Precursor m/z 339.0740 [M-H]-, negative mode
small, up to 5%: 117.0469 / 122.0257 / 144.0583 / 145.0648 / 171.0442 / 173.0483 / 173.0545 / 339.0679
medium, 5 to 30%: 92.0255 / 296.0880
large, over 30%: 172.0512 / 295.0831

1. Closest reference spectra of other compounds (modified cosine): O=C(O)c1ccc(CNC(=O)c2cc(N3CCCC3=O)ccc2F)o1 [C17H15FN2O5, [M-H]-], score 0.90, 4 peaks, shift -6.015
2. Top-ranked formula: C16H12N4O5
3. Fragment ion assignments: 295.0831 C15H11N4O3-, 172.0512 C9H6N3O-
4. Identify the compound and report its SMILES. Cc1ccc(NC(=O)c2cc(C(=O)O)cc([N+](=O)[O-])c2)c2[nH]ncc12
5. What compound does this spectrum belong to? 3-[(4-methyl-1H-indazol-7-yl)carbamoyl]-5-nitrobenzoic acid
6. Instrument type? Bruker timsTOF Pro 2
7. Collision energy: stepped 20/40/60 eV
8. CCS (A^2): 183.9
